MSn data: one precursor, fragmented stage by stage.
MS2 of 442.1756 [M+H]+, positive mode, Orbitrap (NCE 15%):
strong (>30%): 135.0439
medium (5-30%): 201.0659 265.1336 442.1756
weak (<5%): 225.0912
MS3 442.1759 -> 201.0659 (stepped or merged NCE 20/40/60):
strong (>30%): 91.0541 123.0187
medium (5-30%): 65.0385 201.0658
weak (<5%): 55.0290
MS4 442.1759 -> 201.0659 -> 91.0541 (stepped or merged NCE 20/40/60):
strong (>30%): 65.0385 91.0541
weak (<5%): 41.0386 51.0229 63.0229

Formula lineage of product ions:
C26H24N3O4+ -(C15H15NO2)-> C11H9N2O2+ -(C4H2N2O2)-> C7H7+
What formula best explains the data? C26H23N3O4
Which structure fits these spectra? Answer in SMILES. c1cc2c(cc1CNC(=O)c1cn(Cc3ccccc3)nc1OCc1ccccc1)OCO2
